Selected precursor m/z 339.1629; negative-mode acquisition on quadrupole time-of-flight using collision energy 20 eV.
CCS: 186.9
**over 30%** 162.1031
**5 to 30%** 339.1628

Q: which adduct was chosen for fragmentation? [M-H]-. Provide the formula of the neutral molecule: C19H21FN4O. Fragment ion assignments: 162.1031 C9H12N3-. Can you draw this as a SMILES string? O=C(Nc1cccnc1N1CCCC1)NC1CCc2cc(F)ccc21. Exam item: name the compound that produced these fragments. 3-(5-fluoro-2,3-dihydro-1H-inden-1-yl)-1-[2-(pyrrolidin-1-yl)pyridin-3-yl]urea.
